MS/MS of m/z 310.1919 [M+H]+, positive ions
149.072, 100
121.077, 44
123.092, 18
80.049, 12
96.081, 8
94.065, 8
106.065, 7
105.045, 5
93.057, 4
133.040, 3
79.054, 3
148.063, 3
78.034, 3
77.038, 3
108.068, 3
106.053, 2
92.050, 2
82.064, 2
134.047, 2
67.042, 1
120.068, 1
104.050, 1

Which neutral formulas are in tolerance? C11H25ClFN7 (+0.7 ppm), C19H23N3O (+1.7 ppm), C12H20FN9 (+6.6 ppm), C13H28ClN3O3 (+8.7 ppm), C12H28N3O4P (+9.3 ppm); 16 CHNOPSFCl formulas within 10 ppm. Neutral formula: C19H23N3O. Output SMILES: Cc1ccc(NC(=O)NCC2(C)Cc3ccccc3C2)c(C)n1. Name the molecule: 1-(2,6-dimethylpyridin-3-yl)-3-[(2-methyl-2,3-dihydro-1H-inden-2-yl)methyl]urea. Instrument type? Bruker timsTOF Pro 2. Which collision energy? 60 eV. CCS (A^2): 176.3.
